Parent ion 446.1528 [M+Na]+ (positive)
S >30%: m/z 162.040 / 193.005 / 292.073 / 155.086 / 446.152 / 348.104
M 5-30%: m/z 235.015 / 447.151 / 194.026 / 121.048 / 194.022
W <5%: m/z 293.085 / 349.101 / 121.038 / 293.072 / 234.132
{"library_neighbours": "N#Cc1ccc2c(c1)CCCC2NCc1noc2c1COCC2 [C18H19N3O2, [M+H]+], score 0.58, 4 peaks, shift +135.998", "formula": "C23H25N3O3S", "fragments": "292.073 C11H15N3NaO3S+, 235.015 C8H8N2NaO3S+, 162.040 C6H7N2NaO2+", "smiles": "Cc1cc(NC(=O)CSCC(=O)N(C2CC2)C(C)c2cccc3ccccc23)no1", "instrument": "Bruker timsTOF Pro 2", "collision_energy": "40 eV", "ccs": "195.7"}
